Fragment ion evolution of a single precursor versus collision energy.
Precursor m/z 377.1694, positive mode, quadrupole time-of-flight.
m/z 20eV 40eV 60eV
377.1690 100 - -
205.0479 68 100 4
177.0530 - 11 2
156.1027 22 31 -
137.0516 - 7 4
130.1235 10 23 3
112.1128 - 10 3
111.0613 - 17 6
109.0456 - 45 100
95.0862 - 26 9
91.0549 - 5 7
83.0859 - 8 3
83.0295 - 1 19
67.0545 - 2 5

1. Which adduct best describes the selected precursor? [M+H]+
2. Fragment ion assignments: 205.0479 C9H8F3O2+; 177.0530 C8H8F3O+; 156.1027 C8H14NO2+; 130.1235 C7H16NO+; 95.0862 C7H11+
3. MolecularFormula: C17H23F3N2O4
4. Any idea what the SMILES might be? c1cc(OC)c(CNC(=O)N2CC(C)C(C)(CO)C2)c(OC(F)(F)F)c1
